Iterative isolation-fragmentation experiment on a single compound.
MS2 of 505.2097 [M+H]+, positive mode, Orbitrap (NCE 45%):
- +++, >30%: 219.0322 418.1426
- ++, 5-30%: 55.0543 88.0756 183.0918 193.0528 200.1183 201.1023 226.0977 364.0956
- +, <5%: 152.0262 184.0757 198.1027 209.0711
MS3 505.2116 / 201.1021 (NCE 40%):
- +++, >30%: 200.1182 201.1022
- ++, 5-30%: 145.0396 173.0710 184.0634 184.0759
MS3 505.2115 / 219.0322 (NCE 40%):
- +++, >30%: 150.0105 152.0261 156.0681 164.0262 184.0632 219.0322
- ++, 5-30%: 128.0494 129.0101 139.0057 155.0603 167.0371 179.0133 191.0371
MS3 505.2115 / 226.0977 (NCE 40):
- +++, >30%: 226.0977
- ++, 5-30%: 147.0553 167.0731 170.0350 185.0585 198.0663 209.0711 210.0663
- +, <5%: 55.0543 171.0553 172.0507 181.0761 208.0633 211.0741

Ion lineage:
C27H30ClN6O2+, minus C16H22N4O gives C11H8ClN2O+
C27H30ClN6O2+, minus C14H18ClN3O gives C13H12N3O+
1. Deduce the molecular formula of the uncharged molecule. C27H29ClN6O2
2. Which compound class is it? Benzene and substituted derivatives / Anilides
3. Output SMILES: Cc1c(C(=O)Nc2ccc(N3CCC(N4CCOCC4)CC3)c(C#N)c2)cnn1-c1ccc(Cl)cc1
